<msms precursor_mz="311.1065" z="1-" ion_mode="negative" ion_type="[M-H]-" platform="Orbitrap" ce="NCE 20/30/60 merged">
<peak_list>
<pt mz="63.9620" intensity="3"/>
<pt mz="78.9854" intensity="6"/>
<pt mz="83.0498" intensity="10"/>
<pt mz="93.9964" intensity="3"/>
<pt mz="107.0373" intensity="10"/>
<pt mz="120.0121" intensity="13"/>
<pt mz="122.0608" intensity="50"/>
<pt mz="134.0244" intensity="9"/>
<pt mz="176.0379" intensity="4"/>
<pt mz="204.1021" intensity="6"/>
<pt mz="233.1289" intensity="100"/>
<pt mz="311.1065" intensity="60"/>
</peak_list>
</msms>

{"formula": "C14H20N2O4S", "smiles": "COc1ccccc1NC(=O)C1CCCN(S(C)(=O)=O)C1"}
